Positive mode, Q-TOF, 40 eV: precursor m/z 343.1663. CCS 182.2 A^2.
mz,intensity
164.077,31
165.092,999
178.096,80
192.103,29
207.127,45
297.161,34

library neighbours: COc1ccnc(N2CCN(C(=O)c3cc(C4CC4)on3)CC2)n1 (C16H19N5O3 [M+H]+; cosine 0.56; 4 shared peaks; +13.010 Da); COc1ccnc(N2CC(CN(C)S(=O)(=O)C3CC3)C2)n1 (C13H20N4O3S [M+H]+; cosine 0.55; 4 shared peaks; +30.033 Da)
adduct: [M+H]+
formula: C19H22N2O4
precursor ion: C19H23N2O4+
groups: carboxylic acid; methoxy; tertiary amine; benzene ring; pyridine
smiles: COc1cc2c(cc1OC)CCN(C(C(=O)O)c1cccnc1)CC2
